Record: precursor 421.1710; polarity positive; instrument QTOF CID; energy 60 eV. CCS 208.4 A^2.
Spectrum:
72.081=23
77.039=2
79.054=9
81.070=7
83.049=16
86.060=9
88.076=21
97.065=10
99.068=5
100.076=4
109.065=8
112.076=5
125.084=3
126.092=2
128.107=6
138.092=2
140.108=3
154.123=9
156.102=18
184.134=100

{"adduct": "[M+H]+", "formula": "C20H25FN4O3S", "smiles": "O=C(NCc1ccc(F)cc1)c1nnc(CN2CCOCC3(CCOCC3)C2)s1"}
